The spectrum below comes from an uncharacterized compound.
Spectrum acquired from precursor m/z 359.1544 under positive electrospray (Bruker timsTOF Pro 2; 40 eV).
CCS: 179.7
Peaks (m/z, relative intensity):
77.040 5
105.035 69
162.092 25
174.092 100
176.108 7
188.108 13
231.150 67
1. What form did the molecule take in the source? [M+H]+
2. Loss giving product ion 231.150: C4H4N2OS
3. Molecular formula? C18H22N4O2S
4. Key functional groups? amide; tertiary amine; benzene ring; thiazole
5. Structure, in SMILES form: CC(C(=O)Nc1nccs1)N1CCCN(C(=O)c2ccccc2)CC1
6. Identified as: 2-(4-benzoyl-1,4-diazepan-1-yl)-N-(1,3-thiazol-2-yl)propanamide
